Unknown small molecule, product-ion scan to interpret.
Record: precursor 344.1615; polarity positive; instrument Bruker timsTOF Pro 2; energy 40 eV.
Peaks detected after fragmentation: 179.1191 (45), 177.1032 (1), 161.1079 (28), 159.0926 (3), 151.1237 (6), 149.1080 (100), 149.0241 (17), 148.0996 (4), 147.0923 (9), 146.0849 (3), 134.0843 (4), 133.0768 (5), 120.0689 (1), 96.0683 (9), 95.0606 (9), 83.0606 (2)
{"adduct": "[M+H]+", "neutral_mass": "343.1532", "formula": "C18H21N3O4", "rdbe": "10", "smiles": "O1COc2cccc(C(=O)NC(c3nccn3C)C3CCOCC3)c21", "name": "N-[(1-methyl-1H-imidazol-2-yl)(oxan-4-yl)methyl]-1,3-dioxaindane-4-carboxamide"}
